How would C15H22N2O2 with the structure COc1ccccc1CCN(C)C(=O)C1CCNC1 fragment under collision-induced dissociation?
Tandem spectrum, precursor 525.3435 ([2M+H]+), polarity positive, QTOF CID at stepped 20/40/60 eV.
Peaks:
above 30% of base peak: [263.176]
5-30%: [135.081, 234.150, 178.123, 166.123]
below 5%: [98.061]
